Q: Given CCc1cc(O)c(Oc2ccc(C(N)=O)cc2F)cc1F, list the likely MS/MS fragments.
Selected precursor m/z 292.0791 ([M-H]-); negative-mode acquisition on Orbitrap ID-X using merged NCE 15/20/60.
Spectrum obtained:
BIG PEAKS: 272.072,41.998
